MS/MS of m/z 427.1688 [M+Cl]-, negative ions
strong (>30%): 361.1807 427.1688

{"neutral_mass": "392.1999", "candidate_formulas": "C22H29FO5 (-1.3 ppm), C15H32ClF3N4S (+1.4 ppm), C13H23F3N10O (-3.7 ppm), C20H29ClN4O2 (+3.8 ppm), C10H27ClF2N10O2 (+4.8 ppm); 38 CHNOPSFCl formulas within 5 ppm", "formula": "C22H29FO5", "fragments": "361.1807 C21H26FO4-", "class": "Steroids and steroid derivatives / Hydroxysteroids", "smiles": "CC1CC2C3CCC4=CC(=O)C=CC4(C)C3(F)C(O)CC2(C)C1(O)C(=O)CO", "instrument": "Orbitrap ID-X", "collision_energy": "NCE 30"}
